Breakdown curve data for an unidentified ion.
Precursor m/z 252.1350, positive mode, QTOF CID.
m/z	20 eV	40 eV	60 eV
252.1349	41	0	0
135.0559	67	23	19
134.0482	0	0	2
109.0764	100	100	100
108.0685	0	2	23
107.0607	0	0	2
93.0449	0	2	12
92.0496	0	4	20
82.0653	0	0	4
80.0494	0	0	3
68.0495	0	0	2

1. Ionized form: [M+H]+
2. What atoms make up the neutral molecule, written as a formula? C12H17N3O3
3. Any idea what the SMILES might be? Cc1cc(NC(=O)NC2(CO)CCOC2)ccn1
4. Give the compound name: 3-[3-(hydroxymethyl)oxolan-3-yl]-1-(2-methylpyridin-4-yl)urea
